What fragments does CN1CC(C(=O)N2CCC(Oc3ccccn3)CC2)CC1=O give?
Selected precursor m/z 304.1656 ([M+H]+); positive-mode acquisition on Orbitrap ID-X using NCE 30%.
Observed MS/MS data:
44.049/3(C2H6N+) 84.081/16(C5H10N+) 96.044/22(C5H6NO+) 166.086/15(C9H12NO2+) 209.128/100(C11H17N2O2+) 304.164/2
